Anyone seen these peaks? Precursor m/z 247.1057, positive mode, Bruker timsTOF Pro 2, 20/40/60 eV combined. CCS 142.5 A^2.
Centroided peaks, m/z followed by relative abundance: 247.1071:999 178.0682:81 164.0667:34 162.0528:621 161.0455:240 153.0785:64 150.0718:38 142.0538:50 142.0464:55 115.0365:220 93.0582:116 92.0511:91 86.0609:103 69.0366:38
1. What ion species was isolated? [M+H-NH3]+
2. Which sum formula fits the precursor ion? C11H14F3N2O+
3. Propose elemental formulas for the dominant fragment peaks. 162.0528 C7H7F3N+; 161.0455 C7H6F3N+; 86.0609 C4H8NO+
4. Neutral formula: C11H16F3N3O
5. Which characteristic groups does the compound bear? amide, primary amine, secondary amine, piperidine, pyrrolidine, trifluoromethyl
6. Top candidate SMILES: NC1(C(=O)NCC23CNCC2(C(F)(F)F)C3)CC1
